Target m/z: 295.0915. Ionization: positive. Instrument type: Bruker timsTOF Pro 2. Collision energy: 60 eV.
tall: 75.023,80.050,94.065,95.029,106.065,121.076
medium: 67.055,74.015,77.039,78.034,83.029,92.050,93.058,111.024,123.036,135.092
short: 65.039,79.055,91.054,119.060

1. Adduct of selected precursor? [M+H]+
2. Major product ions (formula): 121.076 C7H9N2+, 106.065 C7H8N+, 95.029 C6H4F+, 94.065 C6H8N+, 93.058 C6H7N+, 80.050 C5H6N+, 75.023 C6H3+, 74.015 C6H2+
3. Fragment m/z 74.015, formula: C6H2+
4. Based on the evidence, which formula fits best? C14H15FN2O2S
5. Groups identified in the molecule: sulfonamide; benzene ring; aryl fluoride
6. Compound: 2-(2-fluorobenzenesulfonyl)-1-methyl-1H,2H,3H,4H-pyrrolo[1,2-a]pyrazine
7. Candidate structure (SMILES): CC1c2cccn2CCN1S(=O)(=O)c1ccccc1F
